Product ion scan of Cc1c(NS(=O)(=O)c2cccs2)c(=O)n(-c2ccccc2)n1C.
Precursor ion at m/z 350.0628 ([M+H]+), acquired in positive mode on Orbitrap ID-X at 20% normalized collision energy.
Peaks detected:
**s [over 30%]** 203.1052
**m [5 to 30%]** 83.0602 84.0681 202.0974 350.0623
